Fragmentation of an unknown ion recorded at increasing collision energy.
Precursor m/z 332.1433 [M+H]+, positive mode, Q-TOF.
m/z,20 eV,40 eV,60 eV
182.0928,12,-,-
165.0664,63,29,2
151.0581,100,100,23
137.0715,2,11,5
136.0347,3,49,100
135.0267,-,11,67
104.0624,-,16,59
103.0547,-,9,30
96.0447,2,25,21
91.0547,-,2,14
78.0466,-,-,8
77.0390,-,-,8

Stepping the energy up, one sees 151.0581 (C9H11S+) lose its lead to 136.0347 (C8H8S+).
{"fragments": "182.0928 C8H12N3O2+, 165.0664 C8H9N2O2+, 151.0581 C9H11S+, 137.0715 C7H9N2O+, 136.0347 C8H8S+, 135.0267 C8H7S+, 104.0624 C8H8+, 103.0547 C8H7+", "formula": "C17H21N3O2S", "smiles": "CSc1ccc(C(C)NC(=O)Cc2c(C)nc(C)[nH]c2=O)cc1"}
